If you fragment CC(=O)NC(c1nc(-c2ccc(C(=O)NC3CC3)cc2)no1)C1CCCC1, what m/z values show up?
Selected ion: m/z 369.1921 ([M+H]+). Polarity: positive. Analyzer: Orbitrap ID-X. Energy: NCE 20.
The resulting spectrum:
98.0964	21	C6H12N+
140.1070	41	C8H14NO+
145.0397	11	C8H5N2O+
202.0975	3	C11H12N3O+
270.1241	3	C15H16N3O2+
312.1346	100	C17H18N3O3+
